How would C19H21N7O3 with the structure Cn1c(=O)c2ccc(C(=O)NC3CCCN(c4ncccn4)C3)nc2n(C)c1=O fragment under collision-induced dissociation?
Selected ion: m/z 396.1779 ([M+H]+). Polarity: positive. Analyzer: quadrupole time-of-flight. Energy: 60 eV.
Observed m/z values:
79.0292:156[C4H3N2+] 96.0559:68[C4H6N3+] 106.0404:78[C5H4N3+] 108.0560:520[C5H6N3+] 120.0562:51[C6H6N3+] 133.0403:60 134.0719:999[C7H8N3+] 162.1038:380[C9H12N3+]
